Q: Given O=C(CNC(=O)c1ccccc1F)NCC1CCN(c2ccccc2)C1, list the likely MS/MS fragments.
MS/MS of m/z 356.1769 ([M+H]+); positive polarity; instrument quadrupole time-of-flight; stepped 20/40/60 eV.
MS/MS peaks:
356.1777:999 182.0619:33 180.0463:45 177.1394:184 160.1128:171 158.0971:53 152.0513:74 123.0250:865 106.0657:30 95.0296:114
Collision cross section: 178.2
